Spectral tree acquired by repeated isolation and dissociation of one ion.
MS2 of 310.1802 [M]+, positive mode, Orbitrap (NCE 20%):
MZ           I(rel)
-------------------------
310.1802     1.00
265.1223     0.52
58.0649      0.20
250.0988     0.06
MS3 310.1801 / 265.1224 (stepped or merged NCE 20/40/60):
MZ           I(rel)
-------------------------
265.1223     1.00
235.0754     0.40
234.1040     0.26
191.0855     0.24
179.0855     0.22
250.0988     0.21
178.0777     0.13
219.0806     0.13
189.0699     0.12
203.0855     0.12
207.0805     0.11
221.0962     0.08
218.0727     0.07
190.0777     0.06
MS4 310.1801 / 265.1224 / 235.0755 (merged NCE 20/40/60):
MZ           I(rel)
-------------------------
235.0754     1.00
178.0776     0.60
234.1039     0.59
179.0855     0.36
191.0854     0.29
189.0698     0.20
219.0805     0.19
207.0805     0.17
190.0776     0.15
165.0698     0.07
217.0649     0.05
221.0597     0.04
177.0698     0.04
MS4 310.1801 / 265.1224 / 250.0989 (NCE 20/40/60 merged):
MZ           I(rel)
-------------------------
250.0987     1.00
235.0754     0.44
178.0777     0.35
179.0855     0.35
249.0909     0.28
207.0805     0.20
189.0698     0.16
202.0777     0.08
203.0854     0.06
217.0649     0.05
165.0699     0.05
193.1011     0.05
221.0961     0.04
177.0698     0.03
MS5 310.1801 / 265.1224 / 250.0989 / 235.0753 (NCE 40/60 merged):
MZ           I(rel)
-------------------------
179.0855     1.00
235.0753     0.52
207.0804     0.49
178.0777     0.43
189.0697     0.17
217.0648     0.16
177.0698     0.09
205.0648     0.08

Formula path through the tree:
C20H24NO2+, minus C2H7N gives C18H17O2+, minus C2H6 gives C16H11O2+
C20H24NO2+, minus C2H7N gives C18H17O2+, minus CH3 gives C17H14O2+, minus CH3 gives C16H11O2+
Neutral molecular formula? C20H24NO2+
Identified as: N-Methylnuciferine
Identify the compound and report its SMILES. COc1cc2c3c(c1OC)-c1ccccc1CC3[N+](C)(C)CC2
